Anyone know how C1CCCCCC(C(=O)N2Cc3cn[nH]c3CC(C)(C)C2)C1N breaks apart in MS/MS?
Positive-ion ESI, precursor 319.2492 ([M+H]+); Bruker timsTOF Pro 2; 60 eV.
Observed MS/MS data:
    Peak m/z      rel_int        label
======================================
      80.051            7       C5H6N+
      81.046           18      C4H5N2+
      91.055            9        C7H7+
      94.066            6       C6H8N+
      95.062           83      C5H7N2+
     108.082            7      C7H10N+
     109.077            8      C6H9N2+
     121.077            6      C7H9N2+
     122.097            8      C8H12N+
     123.094            6     C7H11N2+
     133.077            8      C8H9N2+
     134.084           12     C8H10N2+
     137.108           13     C8H13N2+
     149.109          100     C9H13N2+
     166.135           14     C9H16N3+
CCS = 178.6
